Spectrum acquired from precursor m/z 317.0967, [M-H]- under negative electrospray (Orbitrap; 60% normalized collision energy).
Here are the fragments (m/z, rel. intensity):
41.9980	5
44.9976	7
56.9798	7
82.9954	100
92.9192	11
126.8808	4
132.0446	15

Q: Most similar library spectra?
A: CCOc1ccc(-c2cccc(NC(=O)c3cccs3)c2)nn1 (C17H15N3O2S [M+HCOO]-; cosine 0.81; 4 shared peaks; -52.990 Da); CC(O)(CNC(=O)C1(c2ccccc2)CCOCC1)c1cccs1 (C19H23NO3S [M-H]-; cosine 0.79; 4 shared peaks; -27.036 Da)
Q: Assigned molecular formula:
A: C16H18N2O3S
Q: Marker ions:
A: 41.9980 = cyanate
Q: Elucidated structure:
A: COCCNC(=O)Cc1ccc(NC(=O)c2ccsc2)cc1
